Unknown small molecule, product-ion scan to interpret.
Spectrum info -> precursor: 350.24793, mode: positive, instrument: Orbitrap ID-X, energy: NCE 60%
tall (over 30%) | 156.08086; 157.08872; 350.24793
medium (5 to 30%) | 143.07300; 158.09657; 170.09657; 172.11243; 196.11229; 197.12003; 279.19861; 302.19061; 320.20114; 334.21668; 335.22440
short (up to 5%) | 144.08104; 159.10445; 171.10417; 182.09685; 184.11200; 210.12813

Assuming [M+H]+, what neutral mass results? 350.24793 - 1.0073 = 349.2407 Da.
Filtering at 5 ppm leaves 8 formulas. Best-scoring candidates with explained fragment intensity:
C24H31NO +0.3 ppm, 98%
C14H29F2N7O +1.4 ppm, 44%
C21H32FNO2 -3.0 ppm, 38%
C17H28FN7 +4.7 ppm, 79%
C14H32FN7S -5.0 ppm, 24%
The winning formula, C24H31NO, shows a +0.3 ppm deviation and RDBE 10.
My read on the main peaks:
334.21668 C23H28NO+, loss of CH4
320.20114 C22H26NO+, loss of C2H6
197.12003 C14H15N+, loss of C10H17O
172.11243 C12H14N+, loss of C12H18O
170.09657 C12H12N+, loss of C12H20O
158.09657 C11H12N+, loss of C13H20O
157.08872 C11H11N+, loss of C13H21O
156.08086 C11H10N+, loss of C13H22O
143.07300 C10H9N+, loss of C14H23O
Can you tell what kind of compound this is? Steroids and steroid derivatives / Androstane steroids
Identified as Abiraterone (C24H31NO); SMILES: CC12CCC(O)CC1=CCC1C2CCC2(C)C(c3cccnc3)=CCC12
